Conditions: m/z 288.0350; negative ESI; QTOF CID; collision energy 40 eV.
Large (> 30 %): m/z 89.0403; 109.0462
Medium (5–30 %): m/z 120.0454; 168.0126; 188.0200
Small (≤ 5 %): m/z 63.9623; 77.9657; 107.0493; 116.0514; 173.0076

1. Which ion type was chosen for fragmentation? [M-H]-
2. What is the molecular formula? C11H12FNO5S
3. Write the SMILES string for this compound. Cc1cccc(F)c1S(=O)(=O)N1CC(O)(C(=O)O)C1
